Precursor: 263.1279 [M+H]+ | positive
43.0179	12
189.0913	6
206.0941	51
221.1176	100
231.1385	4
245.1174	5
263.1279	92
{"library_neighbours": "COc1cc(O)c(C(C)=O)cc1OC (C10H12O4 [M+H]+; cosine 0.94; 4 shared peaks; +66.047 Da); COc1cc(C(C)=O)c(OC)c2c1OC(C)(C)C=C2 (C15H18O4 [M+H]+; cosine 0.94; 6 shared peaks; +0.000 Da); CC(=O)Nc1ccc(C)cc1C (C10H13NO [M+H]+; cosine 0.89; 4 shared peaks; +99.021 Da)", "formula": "C15H18O4", "precursor_ion": "C15H19O4+", "fragments": "245.1174 C15H17O3+; 231.1385 C15H19O2+; 221.1176 C13H17O3+; 206.0941 C12H14O3+; 189.0913 C12H13O2+; 43.0179 C2H3O+", "np_class": "Terpenoids / Sesquiterpenoids", "name": "1-Dehydroperuvinine", "smiles": "C12(C)CC3C(=C)C(=O)OC3CC(C)C1=CC(=O)C2O", "reported_from": "Parthenium tomentosum", "instrument": "Orbitrap ID-X", "collision_energy": "NCE 20"}
